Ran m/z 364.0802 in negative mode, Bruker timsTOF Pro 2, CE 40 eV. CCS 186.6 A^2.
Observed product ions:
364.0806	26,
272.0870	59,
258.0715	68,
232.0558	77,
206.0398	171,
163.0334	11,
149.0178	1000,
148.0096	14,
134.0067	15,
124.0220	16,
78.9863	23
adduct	[M-H]-
formula	C16H19N3O3S2
groups	amide; tertiary amine; benzene ring; thiazole
smiles	O=C(CN1CCS(=O)(=O)CC1C1CC1)Nc1nc2ccccc2s1
